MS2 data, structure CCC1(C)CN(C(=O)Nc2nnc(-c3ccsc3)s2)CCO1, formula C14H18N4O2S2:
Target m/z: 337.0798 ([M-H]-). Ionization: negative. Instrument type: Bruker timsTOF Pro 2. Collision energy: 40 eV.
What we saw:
mass/charge	I	Ion
124.0512	4.9
166.0980	2.7
181.9849	8.9	C6H4N3S2-
196.1092	100.0
207.9642	10.5	C7H2N3OS2-
337.0793	9.6	C14H17N4O2S2-
